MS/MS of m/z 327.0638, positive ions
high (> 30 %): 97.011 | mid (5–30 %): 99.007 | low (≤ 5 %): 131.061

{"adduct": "[M+H]+", "candidate_formulas": "C14H15FN2O2S2 (+1.9 ppm), C10H15FN2O7S (-5.8 ppm), C10H12F6O5 (-7.3 ppm), C11H19O7PS (-7.3 ppm), C9H13F3N6S2 (-9.2 ppm); 98 CHNOPSFCl formulas within 10 ppm", "formula": "C14H15FN2O2S2", "precursor_ion": "C14H16FN2O2S2+", "groups": "aniline nitrogen; sulfonamide; benzene ring; thiophene; aryl fluoride", "smiles": "O=S1(=O)CCCN1c1cc(NCc2ccsc2)ccc1F", "instrument": "Bruker timsTOF Pro 2", "collision_energy": "60 eV", "ccs": "171.0"}
